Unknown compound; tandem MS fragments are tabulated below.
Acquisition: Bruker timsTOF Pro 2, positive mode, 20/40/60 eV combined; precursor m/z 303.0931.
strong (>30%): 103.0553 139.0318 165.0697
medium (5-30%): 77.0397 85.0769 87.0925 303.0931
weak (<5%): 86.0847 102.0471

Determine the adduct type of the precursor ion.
[M+H]+
Monoisotopic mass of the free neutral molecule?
302.0856
Formula, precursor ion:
C13H20ClN2O2S+
What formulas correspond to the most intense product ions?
139.0318 C6H7N2S+; 103.0553 C8H7+; 87.0925 C4H11N2+; 85.0769 C4H9N2+; 77.0397 C6H5+
Composition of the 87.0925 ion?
C4H11N2+
Proposed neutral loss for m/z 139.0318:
C7H13ClO2
Diagnostic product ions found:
77.0397 = phenyl
Which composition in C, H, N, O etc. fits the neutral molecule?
C13H19ClN2O2S
Degrees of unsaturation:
5
Functional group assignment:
tertiary amine, sulfonamide, benzene ring, piperazine, aryl chloride
SMILES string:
c1ccc(C(C)N2CCN(S(C)(=O)=O)CC2)cc1Cl
Can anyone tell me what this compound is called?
1-[1-(3-chlorophenyl)ethyl]-4-methanesulfonylpiperazine
